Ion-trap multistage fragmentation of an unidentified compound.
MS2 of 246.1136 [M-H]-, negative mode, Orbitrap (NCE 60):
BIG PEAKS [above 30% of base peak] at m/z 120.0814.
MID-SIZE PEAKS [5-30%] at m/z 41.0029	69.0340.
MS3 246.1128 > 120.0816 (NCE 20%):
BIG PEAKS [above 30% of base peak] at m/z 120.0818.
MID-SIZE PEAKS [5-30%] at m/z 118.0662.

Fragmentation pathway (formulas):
C14H16NO3- -(C6H6O3)-> C8H10N-
formula	C14H17NO3
smiles	Cc1ccc(N2CC(C(=O)O)CCC2=O)cc1C
